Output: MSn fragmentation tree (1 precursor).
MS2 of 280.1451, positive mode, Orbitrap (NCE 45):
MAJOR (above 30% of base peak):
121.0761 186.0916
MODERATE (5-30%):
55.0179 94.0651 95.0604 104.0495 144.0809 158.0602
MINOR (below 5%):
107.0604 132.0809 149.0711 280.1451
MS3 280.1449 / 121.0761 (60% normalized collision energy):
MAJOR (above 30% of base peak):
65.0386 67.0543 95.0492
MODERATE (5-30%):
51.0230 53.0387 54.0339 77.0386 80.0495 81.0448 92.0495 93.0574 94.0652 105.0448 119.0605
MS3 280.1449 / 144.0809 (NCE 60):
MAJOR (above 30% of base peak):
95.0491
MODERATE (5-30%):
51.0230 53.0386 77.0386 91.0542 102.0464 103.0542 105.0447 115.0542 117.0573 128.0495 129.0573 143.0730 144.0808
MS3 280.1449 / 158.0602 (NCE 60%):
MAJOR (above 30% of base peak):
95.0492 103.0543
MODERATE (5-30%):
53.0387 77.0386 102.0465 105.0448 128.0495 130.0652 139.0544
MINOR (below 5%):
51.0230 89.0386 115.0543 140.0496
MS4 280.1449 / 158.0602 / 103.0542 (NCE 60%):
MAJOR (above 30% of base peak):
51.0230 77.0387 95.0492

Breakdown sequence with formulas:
C17H18N3O+, minus C10H9NO gives C7H9N2+
C17H18N3O+, minus C7H8N2O gives C10H10N+
C17H18N3O+, minus C7H10N2 gives C10H8NO+, minus C2HNO gives C8H7+
adduct: [M+H]+
formula: C17H17N3O
name: Ramosetron
smiles: Cn1cc(C(=O)C2CCc3nc[nH]c3C2)c2ccccc21
